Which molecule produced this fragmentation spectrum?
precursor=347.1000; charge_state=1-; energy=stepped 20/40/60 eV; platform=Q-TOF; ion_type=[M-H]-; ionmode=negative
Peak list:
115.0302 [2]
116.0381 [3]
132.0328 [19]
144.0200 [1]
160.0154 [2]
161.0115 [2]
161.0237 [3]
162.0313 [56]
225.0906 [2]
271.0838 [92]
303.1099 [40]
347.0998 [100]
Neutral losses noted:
CO2 (carbon dioxide) to 303.1099
What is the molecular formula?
C15H16N4O6
Proposed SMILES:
COCC1(C(=O)O)CCN(C(=O)c2n[nH]c3ccc([N+](=O)[O-])cc23)C1
